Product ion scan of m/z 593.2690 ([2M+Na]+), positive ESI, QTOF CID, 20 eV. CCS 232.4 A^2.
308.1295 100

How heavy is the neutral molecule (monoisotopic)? 285.1399. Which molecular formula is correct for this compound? C14H23NO3S.
